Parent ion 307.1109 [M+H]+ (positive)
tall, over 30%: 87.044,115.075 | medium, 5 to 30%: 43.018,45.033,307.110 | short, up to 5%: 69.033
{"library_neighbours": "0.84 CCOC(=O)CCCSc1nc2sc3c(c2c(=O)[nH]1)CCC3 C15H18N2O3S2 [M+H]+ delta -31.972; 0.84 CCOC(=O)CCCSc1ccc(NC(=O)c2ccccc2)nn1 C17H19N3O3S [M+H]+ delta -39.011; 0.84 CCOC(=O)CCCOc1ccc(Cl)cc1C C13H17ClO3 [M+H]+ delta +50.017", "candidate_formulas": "C15H18N2O3S (-0.6 ppm), C18H14F4 (+1.5 ppm), C15H15F5O (-2.2 ppm); 28 CHNOPSFCl formulas within 5 ppm", "formula": "C15H18N2O3S", "fragments": "115.075 C6H11O2+, 87.044 C4H7O2+, 45.033 C2H5O+", "smiles": "CCOC(=O)CCCSc1nc2ccccc2c(=O)n1C", "instrument": "Orbitrap ID-X, MSn scans merged into one pseudo-MS2", "collision_energy": "stepped or merged NCE 20/30/40/60"}
